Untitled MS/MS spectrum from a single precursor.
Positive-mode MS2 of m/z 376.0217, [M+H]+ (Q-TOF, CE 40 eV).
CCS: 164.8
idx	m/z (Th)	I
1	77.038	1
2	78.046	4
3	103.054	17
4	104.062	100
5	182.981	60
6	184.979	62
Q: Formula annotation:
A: C14H18BrNO4S
Q: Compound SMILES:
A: O=C(O)C1CCN(S(=O)(=O)CCc2ccccc2Br)CC1
